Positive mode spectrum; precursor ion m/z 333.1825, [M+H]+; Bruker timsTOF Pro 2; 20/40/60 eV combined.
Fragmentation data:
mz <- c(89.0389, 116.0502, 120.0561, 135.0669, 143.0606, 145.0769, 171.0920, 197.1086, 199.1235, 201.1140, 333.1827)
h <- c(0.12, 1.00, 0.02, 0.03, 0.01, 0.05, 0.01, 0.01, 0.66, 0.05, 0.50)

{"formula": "C19H20N6", "smiles": "N#Cc1cccc(CN2CCC(Nc3ncnn4cccc34)CC2)c1"}
